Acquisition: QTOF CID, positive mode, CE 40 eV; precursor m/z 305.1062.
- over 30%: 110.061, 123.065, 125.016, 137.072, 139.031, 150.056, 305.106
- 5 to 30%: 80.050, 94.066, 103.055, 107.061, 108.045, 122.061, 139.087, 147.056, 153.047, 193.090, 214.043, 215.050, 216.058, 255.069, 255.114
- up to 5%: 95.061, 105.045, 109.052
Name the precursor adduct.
[M+H]+
Candidate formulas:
C14H16N4O2S (-1.6 ppm), C16H17ClN2O2 (+3.5 ppm), C15H17N2O3P (+4.1 ppm); 51 CHNOPSFCl formulas within 10 ppm
Elemental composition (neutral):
C16H17ClN2O2
Annotate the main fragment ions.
150.056 C8H8NO2+, 139.087 C7H11N2O+, 139.031 C8H8Cl+, 137.072 C7H9N2O+, 125.016 C7H6Cl+, 122.061 C7H8NO+, 110.061 C6H8NO+, 94.066 C6H8N+
List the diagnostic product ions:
125.016 = chlorobenzyl
Canonical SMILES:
COc1cc(CNC(=O)CCc2ccccc2Cl)ccn1
Exam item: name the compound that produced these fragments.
3-(2-chlorophenyl)-N-[(2-methoxypyridin-4-yl)methyl]propanamide
